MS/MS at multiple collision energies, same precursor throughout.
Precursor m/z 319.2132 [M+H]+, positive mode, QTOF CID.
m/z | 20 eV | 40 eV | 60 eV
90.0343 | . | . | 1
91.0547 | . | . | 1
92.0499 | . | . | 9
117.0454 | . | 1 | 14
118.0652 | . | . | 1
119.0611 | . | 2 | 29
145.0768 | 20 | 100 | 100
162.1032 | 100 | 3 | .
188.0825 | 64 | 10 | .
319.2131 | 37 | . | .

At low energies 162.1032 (C9H12N3+) dominates the spectrum; 145.0768 (C9H9N2+) does so at high energies.
fragments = 188.0825 C10H10N3O+; 162.1032 C9H12N3+; 145.0768 C9H9N2+; 119.0611 C7H7N2+; 117.0454 C7H5N2+
formula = C17H26N4O2
smiles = COC(CNC(=O)NCc1cn2c(C)cccc2n1)C(C)(C)C
